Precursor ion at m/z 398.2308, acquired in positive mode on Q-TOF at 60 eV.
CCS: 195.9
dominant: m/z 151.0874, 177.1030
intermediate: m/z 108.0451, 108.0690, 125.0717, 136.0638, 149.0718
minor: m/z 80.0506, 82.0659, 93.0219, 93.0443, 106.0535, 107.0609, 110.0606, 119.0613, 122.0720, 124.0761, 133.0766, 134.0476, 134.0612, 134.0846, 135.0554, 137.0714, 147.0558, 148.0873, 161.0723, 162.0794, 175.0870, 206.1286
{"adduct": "[M+H]+", "neutral_mass": "397.2226", "precursor_ion": "C20H28N7O2+", "fragments": "177.1030 C10H13N2O+, 151.0874 C8H11N2O+, 125.0717 C6H9N2O+, 108.0690 C6H8N2+, 108.0451 C6H6NO+", "formula": "C20H27N7O2", "rdbe": "11", "groups": "amide, methoxy, tertiary amine, aniline nitrogen, pyridine, piperazine", "smiles": "COc1ccnc(N2CCN(CC(=O)N3CCN(c4cnccn4)CC3)CC2)c1"}
